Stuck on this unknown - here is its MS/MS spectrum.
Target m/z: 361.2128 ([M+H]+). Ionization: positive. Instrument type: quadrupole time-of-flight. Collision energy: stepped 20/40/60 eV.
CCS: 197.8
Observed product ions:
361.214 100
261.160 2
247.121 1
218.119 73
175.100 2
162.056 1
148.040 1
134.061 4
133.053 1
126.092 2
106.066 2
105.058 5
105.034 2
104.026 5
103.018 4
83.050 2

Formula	C20H28N2O4
Smiles	CC(C)(C)CNC(=O)c1ccc(C(=O)N2CCOCC23CCOC3)cc1
